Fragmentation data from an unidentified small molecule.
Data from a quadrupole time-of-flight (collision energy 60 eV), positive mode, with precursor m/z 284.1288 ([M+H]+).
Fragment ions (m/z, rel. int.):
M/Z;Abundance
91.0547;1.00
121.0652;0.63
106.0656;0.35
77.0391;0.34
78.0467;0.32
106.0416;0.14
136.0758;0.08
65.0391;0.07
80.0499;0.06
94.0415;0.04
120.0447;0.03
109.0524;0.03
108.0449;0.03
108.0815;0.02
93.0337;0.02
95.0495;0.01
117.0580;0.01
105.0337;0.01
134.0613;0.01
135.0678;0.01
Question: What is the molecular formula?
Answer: C17H17NO3
Question: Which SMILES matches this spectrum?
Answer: COc1cccc(CC(=O)N2CCOc3ccccc32)c1
Question: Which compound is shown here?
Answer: 1-(3,4-dihydro-2H-1,4-benzoxazin-4-yl)-2-(3-methoxyphenyl)ethan-1-one
